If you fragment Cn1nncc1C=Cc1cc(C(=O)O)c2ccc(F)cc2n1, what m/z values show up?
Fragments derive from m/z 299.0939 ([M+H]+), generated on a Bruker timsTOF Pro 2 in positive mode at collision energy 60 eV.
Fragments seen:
185.0640|100
184.0566|82
210.0597|23
157.0456|22
146.0408|19
211.0672|15
212.0515|15
158.0534|13
196.0565|13
209.0525|13
158.0409|13
229.0541|12
198.0715|12
172.0566|10
269.0729|9
216.0465|8
Ion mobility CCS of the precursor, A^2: 174.9
